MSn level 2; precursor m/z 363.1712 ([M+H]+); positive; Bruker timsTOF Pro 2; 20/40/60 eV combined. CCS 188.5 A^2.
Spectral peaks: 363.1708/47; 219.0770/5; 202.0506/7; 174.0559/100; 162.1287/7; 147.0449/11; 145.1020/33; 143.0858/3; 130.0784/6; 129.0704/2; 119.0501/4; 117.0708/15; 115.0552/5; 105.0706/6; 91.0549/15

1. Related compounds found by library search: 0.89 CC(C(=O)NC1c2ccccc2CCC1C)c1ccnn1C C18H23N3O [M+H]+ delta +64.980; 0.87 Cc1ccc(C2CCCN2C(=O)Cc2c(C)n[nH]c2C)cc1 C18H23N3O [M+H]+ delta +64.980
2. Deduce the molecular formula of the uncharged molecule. C22H22N2O3
3. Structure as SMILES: Cc1ccc2c(c1)C(=O)N(CC(=O)N1CCC(c3ccccc3)C1C)C2=O
